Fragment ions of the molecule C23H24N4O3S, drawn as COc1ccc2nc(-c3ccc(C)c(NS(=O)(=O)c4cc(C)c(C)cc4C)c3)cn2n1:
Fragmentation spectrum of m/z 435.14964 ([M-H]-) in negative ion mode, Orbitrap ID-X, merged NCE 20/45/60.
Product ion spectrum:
intense (>30%): 63.96189, 183.04768, 435.14966. moderate (5-30%): 119.08603, 237.07738. faint (<5%): 135.08099, 190.08674, 191.09000, 221.08248.
